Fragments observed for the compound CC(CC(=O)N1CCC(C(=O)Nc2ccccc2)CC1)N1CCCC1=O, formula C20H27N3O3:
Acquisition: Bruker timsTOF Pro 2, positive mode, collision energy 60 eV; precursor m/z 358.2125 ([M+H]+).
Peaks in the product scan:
major: 112.076 [C6H10NO+]
moderate: 84.082 [C5H10N+] 86.061 [C4H8NO+]
minor: 82.065 [C5H8N+]
Collision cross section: 185.3
